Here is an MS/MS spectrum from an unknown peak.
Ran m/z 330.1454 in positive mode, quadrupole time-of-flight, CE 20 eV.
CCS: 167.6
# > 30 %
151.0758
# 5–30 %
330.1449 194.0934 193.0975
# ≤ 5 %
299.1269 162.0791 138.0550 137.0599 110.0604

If [M+H]+ is correct, the neutral compound is 330.1454 - 1.0073 = 329.1381 Da.
46 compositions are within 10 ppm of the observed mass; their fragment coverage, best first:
C10H19N9O2S -0.4 ppm, 100%
C17H19N3O4 +1.7 ppm, 100%
C14H20FN3O5 -1.7 ppm, 100%
Candidate C17H19N3O4 preferred (+1.7 ppm, RDBE 10); candidates such as C10H19N9O2S achieve the same coverage only with more heteroatom kinds.
The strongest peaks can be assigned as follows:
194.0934 C9H12N3O2+, loss of C8H8O2
193.0975 C10H13N2O2+, loss of C7H7NO2
162.0791 C9H10N2O+, loss of C8H10NO3
151.0758 C9H11O2+, loss of C8H9N3O2
110.0604 C6H8NO+, loss of C11H12N2O3
Annotation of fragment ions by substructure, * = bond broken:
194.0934 *Cc1noc(Cc2c(C)noc2C)n1
151.0758 *Cc1ccc(OC)c(OC)c1
110.0604 *Cc1c(C)noc1C
Hit: 3-[(3,4-dimethoxyphenyl)methyl]-5-[(3,5-dimethyl-1,2-oxazol-4-yl)methyl]-1,2,4-oxadiazole, C17H19N3O4, COc1ccc(Cc2noc(Cc3c(C)noc3C)n2)cc1OC
